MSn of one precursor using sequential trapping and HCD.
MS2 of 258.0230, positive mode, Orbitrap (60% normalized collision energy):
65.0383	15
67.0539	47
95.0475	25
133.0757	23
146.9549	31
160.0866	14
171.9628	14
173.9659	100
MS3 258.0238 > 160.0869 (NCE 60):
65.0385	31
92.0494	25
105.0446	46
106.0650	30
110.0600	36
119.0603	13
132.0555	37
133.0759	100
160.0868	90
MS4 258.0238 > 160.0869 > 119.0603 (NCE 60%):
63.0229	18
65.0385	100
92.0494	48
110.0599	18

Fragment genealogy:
C9H13BrN3O+ -(BrH3O)-> C9H10N3+ -(C2H3N)-> C7H7N2+
ADDUCT	[M+H]+
FORMULA	C9H12BrN3O
SMILES	OC1(CNc2ncncc2Br)CCC1
